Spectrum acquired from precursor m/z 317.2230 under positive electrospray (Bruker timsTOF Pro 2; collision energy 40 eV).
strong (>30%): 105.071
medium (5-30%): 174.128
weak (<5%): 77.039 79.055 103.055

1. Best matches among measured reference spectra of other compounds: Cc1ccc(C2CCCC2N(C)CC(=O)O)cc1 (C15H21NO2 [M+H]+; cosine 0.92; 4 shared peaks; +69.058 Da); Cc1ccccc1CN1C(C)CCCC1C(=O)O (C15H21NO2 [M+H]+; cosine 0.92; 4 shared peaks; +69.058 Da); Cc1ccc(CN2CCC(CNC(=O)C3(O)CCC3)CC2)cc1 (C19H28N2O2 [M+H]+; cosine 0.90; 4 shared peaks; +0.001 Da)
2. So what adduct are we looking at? [M+H]+
3. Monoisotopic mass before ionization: 316.2151
4. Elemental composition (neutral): C19H28N2O2
5. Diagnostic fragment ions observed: 77.039 = phenyl
6. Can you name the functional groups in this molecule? amide; tertiary amine; benzene ring; pyrrolidine
7. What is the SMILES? N(CC1CCOCC1)C(=O)C1CCCN1Cc1ccccc1C
